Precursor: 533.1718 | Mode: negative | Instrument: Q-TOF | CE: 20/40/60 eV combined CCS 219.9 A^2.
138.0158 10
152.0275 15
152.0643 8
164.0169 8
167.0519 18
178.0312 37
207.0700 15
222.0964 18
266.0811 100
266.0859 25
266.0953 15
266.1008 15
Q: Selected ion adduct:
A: [2M-H]-
Q: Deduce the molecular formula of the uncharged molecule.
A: C13H14FNO4
Q: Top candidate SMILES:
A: COc1ccc(C(=O)N(CC(=O)O)C2CC2)cc1F
